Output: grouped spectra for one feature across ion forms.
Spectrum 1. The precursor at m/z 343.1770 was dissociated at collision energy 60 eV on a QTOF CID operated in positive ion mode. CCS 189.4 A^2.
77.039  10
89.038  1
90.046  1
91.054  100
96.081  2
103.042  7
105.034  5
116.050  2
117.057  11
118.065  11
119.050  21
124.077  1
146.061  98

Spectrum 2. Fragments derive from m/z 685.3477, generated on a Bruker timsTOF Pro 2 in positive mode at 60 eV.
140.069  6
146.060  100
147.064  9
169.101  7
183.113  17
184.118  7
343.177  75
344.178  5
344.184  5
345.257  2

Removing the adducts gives 342.1697 from 343.1770 as [M+H]+, 342.1702 from 685.3477 as [2M+H]+.
1. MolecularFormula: C18H22N4O3
2. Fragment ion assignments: from the [M+H]+ precursor, 146.061 C9H8NO+; 119.050 C8H7O+; 118.065 C8H8N+; 117.057 C8H7N+; 91.054 C7H7+
3. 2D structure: CNC(=O)C1CC(=O)N(C2CN(Cc3ccc(OC)c(C#N)c3)C2)C1
